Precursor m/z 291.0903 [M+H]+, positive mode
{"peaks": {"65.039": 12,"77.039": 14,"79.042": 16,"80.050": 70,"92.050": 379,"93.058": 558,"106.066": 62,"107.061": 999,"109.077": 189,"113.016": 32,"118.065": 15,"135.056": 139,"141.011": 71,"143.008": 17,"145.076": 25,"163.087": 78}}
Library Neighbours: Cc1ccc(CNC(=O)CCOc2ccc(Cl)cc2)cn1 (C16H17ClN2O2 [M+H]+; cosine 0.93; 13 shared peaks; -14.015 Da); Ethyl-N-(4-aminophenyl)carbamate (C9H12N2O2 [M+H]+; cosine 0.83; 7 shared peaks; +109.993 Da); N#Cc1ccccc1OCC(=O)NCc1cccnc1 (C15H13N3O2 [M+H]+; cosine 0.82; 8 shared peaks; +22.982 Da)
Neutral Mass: 290.0822
Candidate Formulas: C15H15ClN2O2 (+2.8 ppm), C14H15N2O3P (+3.4 ppm), C9H10N10S (+6.8 ppm), C10H13ClF2N6 (-9.7 ppm); 49 CHNOPSFCl formulas within 10 ppm
Formula: C15H15ClN2O2
Fragments: 107.061 C6H7N2+, 93.058 C6H7N+, 92.050 C6H6N+
Groups: amide; benzene ring; pyridine; aryl chloride
Smiles: O=C(CCOc1ccccc1Cl)NCc1cccnc1
Instrument: Bruker timsTOF Pro 2
Collision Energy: 40 eV
Ccs: 162.2
